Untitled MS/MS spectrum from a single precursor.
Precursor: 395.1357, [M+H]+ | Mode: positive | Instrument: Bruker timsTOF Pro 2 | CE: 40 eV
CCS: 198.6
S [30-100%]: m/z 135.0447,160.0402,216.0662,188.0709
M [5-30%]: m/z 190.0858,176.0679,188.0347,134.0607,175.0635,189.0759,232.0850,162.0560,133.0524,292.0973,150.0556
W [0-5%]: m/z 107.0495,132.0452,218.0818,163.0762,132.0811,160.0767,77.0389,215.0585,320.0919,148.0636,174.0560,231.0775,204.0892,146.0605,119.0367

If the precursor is [M+H]+, then M = 395.1357 - 1.0073 = 394.1284 Da.
Against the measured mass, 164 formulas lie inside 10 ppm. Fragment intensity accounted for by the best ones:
C13H18N10O3S 0.0 ppm, 100%
C11H20FN8O5P +1.5 ppm, 100%
C20H18N4O5 +1.8 ppm, 100%
Tie-break: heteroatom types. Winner C20H18N4O5 (+1.8 ppm, RDBE 14); runner-up C13H18N10O3S needs more element kinds.
Given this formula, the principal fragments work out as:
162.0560 C9H8NO2+, loss of C11H11N3O3
160.0402 C9H6NO2+, loss of C11H13N3O3
150.0556 C8H8NO2+, loss of C12H11N3O3
135.0447 C8H7O2+, loss of C12H12N4O3
134.0607 C8H8NO+, loss of C12H11N3O4
132.0452 C8H6NO+, loss of C12H13N3O4
107.0495 C7H7O+, loss of C13H12N4O4
77.0389 C6H5+, loss of C14H14N4O5; phenyl
Cleavage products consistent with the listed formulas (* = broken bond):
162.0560 *C(=O)NCc1cccc(C(*)=O)c1
160.0402 *C(=O)NCc1cccc(C(*)=O)c1
150.0556 *NCc1cccc(C(=O)O)c1
107.0495 *C(=O)c1cccc(*)c1
Name: 3-({[1-(2,3-dihydro-1,4-benzodioxin-6-yl)-5-methyl-1H-1,2,3-triazol-4-yl]formamido}methyl)benzoic acid; Formula: C20H18N4O5; SMILES: Cc1c(C(=O)NCc2cccc(C(=O)O)c2)nnn1-c1ccc2c(c1)OCCO2
